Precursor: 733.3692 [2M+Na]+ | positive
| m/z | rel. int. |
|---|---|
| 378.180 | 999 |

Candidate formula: C20H25N3O3. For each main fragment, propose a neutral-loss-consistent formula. 378.180 C20H25N3NaO3+. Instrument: Bruker timsTOF Pro 2. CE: 20/40/60 eV combined. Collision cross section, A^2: 265.4.
